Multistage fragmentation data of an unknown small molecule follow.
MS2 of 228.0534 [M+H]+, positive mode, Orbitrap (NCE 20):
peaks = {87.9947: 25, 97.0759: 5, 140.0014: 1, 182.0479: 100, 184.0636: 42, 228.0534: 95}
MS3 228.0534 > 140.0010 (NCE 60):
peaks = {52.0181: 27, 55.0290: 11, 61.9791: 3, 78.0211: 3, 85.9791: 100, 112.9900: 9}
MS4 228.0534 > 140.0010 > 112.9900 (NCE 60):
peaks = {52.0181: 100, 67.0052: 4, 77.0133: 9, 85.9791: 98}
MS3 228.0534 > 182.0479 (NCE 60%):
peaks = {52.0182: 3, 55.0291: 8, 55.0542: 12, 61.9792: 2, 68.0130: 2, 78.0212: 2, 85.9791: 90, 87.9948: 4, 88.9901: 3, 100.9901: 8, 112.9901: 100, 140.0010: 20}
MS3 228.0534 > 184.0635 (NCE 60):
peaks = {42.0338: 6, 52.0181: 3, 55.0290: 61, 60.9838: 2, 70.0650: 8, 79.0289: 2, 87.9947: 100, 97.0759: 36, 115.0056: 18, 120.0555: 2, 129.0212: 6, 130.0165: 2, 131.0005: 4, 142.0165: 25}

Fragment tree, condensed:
C9H11ClN3O2+ -(C4H8O2)-> C5H3ClN3+ -(CHN)-> C4H2ClN2+
C9H11ClN3O2+ -(CH2O2)-> C8H9ClN3+
C9H11ClN3O2+ -(CO2)-> C8H11ClN3+
Formula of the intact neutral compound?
C9H10ClN3O2
Connectivity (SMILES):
O=C(O)c1nc(N2CCCC2)ncc1Cl
